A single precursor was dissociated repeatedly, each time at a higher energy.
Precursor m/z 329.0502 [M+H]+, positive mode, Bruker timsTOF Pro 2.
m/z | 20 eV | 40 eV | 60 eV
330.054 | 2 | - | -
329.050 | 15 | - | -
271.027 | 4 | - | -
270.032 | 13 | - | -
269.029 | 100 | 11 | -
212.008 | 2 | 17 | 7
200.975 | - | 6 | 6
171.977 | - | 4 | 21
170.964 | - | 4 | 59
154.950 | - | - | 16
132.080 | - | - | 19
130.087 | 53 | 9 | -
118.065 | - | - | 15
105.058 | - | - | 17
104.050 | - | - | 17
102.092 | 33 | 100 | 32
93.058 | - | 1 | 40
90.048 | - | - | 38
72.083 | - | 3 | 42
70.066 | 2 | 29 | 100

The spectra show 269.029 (C11H14BrN2O+) as the strongest signal at low energy, with 70.066 (C4H8N+) taking its place at high energy.
Question: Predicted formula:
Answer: C13H17BrN2O3
Question: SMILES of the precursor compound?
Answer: CCC(NCC(=O)Nc1ccc(Br)cc1)C(=O)OC
